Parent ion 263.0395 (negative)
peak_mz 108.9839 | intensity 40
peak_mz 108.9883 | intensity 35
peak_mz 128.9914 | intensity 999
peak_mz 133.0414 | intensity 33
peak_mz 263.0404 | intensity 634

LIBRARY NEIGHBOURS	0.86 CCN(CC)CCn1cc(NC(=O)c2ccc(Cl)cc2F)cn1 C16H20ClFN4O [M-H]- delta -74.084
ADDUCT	[M-H]-
FORMULA	C13H10ClFN2O
FRAGMENTS	133.0414 C7H5N2O-; 128.9914 C6H3ClF-; 108.9839 C6H2Cl-
RDBE	9
GROUPS	amide; benzene ring; pyridine; aryl fluoride; aryl chloride
SMILES	Clc1ccc(C(=O)Nc2ccncc2C)c(F)c1
INSTRUMENT	Bruker timsTOF Pro 2
COLLISION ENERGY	20 eV
CCS	156.7
